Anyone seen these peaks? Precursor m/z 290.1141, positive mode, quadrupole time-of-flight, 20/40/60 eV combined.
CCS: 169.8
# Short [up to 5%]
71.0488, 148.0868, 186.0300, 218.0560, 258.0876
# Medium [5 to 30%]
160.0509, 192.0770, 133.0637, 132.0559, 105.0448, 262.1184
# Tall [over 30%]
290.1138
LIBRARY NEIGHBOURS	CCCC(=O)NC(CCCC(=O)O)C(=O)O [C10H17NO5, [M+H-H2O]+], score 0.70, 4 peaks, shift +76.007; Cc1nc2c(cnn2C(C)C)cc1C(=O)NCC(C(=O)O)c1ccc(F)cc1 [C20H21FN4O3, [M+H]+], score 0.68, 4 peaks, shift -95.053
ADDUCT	[M+H]+
FORMULA	C14H15N3O4
GROUPS	ester; amide; methoxy; pyridine; pyrazole
SMILES	c1nn2ccc(NC(=O)C3CCCO3)cc2c1C(=O)OC
